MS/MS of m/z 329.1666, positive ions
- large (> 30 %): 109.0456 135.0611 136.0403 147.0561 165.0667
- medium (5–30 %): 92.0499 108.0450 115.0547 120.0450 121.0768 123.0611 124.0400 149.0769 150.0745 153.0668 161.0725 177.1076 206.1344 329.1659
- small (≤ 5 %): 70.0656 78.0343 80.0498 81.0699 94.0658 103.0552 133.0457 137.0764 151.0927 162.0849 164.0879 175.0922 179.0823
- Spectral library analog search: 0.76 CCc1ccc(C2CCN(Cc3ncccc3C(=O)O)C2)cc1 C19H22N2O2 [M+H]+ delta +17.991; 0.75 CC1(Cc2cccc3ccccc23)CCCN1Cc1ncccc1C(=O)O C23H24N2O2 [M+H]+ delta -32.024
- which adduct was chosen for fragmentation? [M+H]+
- Predicted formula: C19H21FN2O2
- Assigned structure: CC1(C)C(c2cccc(F)c2)CCN1Cc1ncccc1C(=O)O
- Instrument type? Bruker timsTOF Pro 2
- Energy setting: 40 eV
- CCS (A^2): 177.3
